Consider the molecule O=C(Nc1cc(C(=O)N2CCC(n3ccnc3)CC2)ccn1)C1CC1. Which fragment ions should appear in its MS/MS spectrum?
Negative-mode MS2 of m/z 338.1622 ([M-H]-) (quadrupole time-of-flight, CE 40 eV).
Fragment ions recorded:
67.0306 108 C3H3N2-
93.0461 93 C5H5N2-
119.0245 40 C6H3N2O-
121.0764 57 C7H9N2-
161.0718 284 C9H9N2O-
185.0710 26 C11H9N2O-
187.0518 26 C10H7N2O2-
242.1407 23 C13H16N5-
270.1342 235
271.1214 62
310.1678 56 C17H20N5O-
338.1637 999 C18H20N5O2-
Ion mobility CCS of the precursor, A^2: 184.7
